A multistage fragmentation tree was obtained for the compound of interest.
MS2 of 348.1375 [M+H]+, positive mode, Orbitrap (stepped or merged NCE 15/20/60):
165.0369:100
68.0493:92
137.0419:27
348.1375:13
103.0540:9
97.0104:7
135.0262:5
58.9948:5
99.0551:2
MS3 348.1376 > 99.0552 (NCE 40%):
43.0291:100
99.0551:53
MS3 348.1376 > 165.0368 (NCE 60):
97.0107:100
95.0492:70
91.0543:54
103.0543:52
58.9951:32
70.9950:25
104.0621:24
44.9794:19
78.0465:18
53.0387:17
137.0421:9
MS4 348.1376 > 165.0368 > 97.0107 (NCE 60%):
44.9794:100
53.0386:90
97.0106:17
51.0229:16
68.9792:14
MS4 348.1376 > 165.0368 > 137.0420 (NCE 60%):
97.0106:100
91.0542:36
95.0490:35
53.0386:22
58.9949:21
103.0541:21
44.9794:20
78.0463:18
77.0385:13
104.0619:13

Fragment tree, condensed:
C17H22N3O3S+ -(C13H15NO2S)-> C4H7N2O+
C17H22N3O3S+ -(C8H13N3O2)-> C9H9OS+ -(C4H4O)-> C5H5S+
C17H22N3O3S+ -(C8H13N3O2)-> C9H9OS+ -(CO)-> C8H9S+
Formula	C17H21N3O3S
Smiles	CCc1nnc(C2CC(O)CN2C(=O)c2csc3c2CCCC3)o1
